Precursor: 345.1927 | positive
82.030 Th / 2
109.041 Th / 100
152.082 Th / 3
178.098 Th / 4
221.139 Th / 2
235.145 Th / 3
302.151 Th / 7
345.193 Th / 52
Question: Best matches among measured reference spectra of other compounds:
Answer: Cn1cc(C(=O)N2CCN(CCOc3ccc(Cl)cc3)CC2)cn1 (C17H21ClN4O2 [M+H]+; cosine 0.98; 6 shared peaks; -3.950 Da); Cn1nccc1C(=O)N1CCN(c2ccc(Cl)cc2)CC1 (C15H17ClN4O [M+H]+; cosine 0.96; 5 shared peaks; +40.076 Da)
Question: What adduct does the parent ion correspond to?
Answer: [M+H]+
Question: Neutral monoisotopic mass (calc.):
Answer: 344.1848
Question: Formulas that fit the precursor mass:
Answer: C15H25FN4O4 (-1.6 ppm), C18H24N4O3 (+1.7 ppm), C15H28ClF3N2O (+3.5 ppm), C15H28N4O3S (-8.1 ppm); 43 CHNOPSFCl formulas within 10 ppm
Question: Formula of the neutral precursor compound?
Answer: C18H24N4O3
Question: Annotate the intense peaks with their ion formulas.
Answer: 302.151 C16H20N3O3+, 178.098 C9H12N3O+, 152.082 C7H10N3O+, 109.041 C5H5N2O+
Question: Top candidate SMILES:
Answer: COc1ccc(OCCN2CCN(C(=O)c3cnn(C)c3)CC2)cc1
Question: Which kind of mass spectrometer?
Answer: Bruker timsTOF Pro 2
Question: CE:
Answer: 20/40/60 eV combined
Question: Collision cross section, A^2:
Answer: 191.9
